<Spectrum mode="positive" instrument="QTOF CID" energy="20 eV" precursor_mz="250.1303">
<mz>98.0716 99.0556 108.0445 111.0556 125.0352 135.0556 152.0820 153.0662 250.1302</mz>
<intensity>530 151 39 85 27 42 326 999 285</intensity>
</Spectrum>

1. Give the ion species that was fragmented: [M+H]+
2. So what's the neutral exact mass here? 249.1226
3. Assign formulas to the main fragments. 153.0662 C7H9N2O2+; 152.0820 C7H10N3O+; 98.0716 C4H8N3+
4. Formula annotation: C11H15N5O2
5. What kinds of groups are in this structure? amide
6. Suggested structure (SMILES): Cc1nc(C)n(CCC(=O)Nc2cc(C)on2)n1
7. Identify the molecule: 3-(3,5-dimethyl-1H-1,2,4-triazol-1-yl)-N-(5-methyl-1,2-oxazol-3-yl)propanamide
